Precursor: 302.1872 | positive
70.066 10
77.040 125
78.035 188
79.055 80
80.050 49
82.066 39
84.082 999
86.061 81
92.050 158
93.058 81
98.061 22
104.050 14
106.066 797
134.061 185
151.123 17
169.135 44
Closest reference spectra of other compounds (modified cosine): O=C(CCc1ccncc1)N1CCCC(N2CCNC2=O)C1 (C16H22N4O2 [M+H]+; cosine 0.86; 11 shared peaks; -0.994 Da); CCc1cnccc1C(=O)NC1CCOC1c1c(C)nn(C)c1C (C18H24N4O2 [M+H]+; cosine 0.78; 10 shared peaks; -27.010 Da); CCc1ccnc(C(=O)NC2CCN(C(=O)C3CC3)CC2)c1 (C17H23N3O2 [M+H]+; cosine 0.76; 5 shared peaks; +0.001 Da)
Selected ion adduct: [M+H]+
Candidate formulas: C12H26F3N3S (-0.1 ppm), C17H23N3O2 (+3.0 ppm), C14H27ClF3N (+5.0 ppm), C12H23F4N3O (+7.3 ppm), C14H27N3O2S (-8.2 ppm); 16 CHNOPSFCl formulas within 10 ppm
Write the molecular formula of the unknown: C17H23N3O2
Ion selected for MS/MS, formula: C17H24N3O2+
Which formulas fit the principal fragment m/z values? 134.061 C8H8NO+; 106.066 C7H8N+; 92.050 C6H6N+; 84.082 C5H10N+; 78.035 C5H4N+
Give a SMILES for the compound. O=C(CCc1cccnc1)N1CCCC(N2CCCC2=O)C1
Instrument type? Bruker timsTOF Pro 2
Collision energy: 60 eV
Collision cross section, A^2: 165.4
